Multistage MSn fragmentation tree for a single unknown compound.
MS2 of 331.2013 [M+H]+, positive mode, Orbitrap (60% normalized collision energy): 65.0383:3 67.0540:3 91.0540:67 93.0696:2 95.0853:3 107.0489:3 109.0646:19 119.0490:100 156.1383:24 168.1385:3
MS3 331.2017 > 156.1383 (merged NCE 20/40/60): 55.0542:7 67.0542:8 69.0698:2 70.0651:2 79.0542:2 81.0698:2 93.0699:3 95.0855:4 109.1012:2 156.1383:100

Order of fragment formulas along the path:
C19H27N2O3+ -(C10H9NO2)-> C9H18NO+
FORMULA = C19H26N2O3
SMILES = Cc1ccccc1C(=O)NCC(=O)N1CCC(C2CCOCC2)C1
NAME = 2-methyl-N-{2-[3-(oxan-4-yl)pyrrolidin-1-yl]-2-oxoethyl}benzamide
